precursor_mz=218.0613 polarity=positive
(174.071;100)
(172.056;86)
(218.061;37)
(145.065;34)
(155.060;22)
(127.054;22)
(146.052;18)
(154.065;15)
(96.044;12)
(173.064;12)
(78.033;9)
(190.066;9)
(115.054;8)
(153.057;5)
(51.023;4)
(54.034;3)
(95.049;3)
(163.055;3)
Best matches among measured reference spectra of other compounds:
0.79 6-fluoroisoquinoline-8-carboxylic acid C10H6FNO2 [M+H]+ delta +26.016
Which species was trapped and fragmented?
[M+H]+
Determine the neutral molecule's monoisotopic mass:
217.0539
Q: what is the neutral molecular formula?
C12H8FNO2
Identify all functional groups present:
carboxylic acid, benzene ring, pyridine, aryl fluoride
Structure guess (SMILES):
O=C(O)c1ccc(-c2ccncc2)c(F)c1
Instrument:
Orbitrap ID-X
Collision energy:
60% (normalized)
